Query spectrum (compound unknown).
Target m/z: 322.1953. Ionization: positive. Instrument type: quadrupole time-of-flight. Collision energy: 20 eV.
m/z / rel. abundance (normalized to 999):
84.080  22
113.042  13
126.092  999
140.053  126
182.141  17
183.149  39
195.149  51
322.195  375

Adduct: [M+H]+
Formula: C17H27N3OS
Smiles: CC(=O)N(CC1CCCN1Cc1ncc(C(C)C)s1)C1CC1
Name: N-cyclopropyl-N-[(1-{[5-(propan-2-yl)-1,3-thiazol-2-yl]methyl}pyrrolidin-2-yl)methyl]acetamide
